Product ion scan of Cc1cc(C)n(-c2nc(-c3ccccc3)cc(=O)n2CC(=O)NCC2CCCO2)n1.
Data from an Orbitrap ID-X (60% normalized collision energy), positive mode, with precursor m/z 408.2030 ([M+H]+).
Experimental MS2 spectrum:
mass/charge | 44.049 | 84.081 | 97.076 | 100.039 | 109.076 | 171.055 | 267.124 | 279.124
Abund | 24.6 | 14.4 | 53.9 | 10.0 | 100.0 | 39.3 | 56.6 | 11.0
